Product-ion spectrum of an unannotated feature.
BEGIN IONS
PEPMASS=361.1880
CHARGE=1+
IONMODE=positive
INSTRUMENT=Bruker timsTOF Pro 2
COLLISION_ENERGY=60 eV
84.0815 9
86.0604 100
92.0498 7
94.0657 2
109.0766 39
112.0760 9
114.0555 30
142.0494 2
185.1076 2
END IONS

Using [M+H]+, the arithmetic 361.1880 - 1.0073 gives 360.1807 Da for M.
Exam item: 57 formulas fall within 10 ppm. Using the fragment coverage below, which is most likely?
C15H25FN4O5 -0.5 ppm, 99%
C11H24N10O2S +0.8 ppm, 100%
C16H29N2O5P -1.9 ppm, 99%
C17H29ClN2O4 -2.4 ppm, 99%
C18H24N4O4 +2.7 ppm, 100%
Equal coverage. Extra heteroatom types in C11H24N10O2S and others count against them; C18H24N4O4 stands (+2.7 ppm, RDBE 9).
Explaining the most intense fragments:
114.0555 C5H8NO2+, loss of C13H17N3O2
112.0760 C6H10NO+, loss of C12H15N3O3
109.0766 C6H9N2+, loss of C12H16N2O4
92.0498 C6H6N+, loss of C12H19N3O4
86.0604 C4H8NO+, loss of C14H17N3O3
84.0815 C5H10N+, loss of C13H15N3O4; tetrahydropyridinium (piperidine type)
The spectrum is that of N-(4-methylpyridin-2-yl)-1-[2-(3-oxomorpholin-4-yl)acetyl]piperidine-4-carboxamide, C18H24N4O4, SMILES Cc1ccnc(NC(=O)C2CCN(C(=O)CN3CCOCC3=O)CC2)c1.
